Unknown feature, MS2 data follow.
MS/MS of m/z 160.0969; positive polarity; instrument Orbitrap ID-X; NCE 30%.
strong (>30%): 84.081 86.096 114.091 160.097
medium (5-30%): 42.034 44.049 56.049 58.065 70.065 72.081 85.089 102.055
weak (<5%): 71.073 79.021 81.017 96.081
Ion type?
[M+H]+
NEUTRAL_LOSSES:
CH2O2 (formic acid (or H2O + CO)) to 114.091
Based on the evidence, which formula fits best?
C7H13NO3
Please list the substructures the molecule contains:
carboxylic acid, tertiary amine, morpholine
Q: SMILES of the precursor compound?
N1(C)CC(C)OC(C(=O)O)C1
